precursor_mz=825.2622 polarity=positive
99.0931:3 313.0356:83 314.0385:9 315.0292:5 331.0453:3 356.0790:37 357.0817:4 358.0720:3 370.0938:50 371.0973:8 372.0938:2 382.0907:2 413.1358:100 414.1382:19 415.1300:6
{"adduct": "[2M+H]+", "formula": "C19H20ClF3N4O", "smiles": "CN1CCN(C(=O)c2nn(-c3cc(C(F)(F)F)ccc3Cl)c3c2CCC3)CC1", "name": "1-{1-[2-chloro-5-(trifluoromethyl)phenyl]-1H,4H,5H,6H-cyclopenta[c]pyrazole-3-carbonyl}-4-methylpiperazine", "instrument": "Bruker timsTOF Pro 2", "collision_energy": "60 eV", "ccs": "280.4"}
